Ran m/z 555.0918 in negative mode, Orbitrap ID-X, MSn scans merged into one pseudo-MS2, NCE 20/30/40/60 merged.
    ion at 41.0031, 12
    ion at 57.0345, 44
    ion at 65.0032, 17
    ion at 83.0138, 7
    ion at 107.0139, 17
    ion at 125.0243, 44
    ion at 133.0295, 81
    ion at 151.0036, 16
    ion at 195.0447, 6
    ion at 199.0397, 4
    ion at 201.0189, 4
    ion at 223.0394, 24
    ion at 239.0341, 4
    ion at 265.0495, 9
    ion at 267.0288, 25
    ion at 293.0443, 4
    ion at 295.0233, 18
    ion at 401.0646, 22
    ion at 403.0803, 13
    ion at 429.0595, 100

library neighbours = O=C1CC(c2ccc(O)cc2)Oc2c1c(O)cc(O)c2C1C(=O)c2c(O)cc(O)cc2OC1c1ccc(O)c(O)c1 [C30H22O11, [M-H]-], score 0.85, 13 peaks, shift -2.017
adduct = [M-H]-
formula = C30H20O11
diagnostic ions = 151.0036 = flavonoid A-ring RDA ion (1,3A-)
class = Flavonoids / Biflavonoids and polyflavonoids
groups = ketone; phenol; benzene ring
name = 3'-Hydroxy-Volkensiflavon
smiles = O=C1c2c(O)cc(O)cc2OC(c2ccc(O)c(O)c2)C1c1c(O)cc(O)c2c(=O)cc(-c3ccc(O)cc3)oc12
reported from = Garcinia nervosa
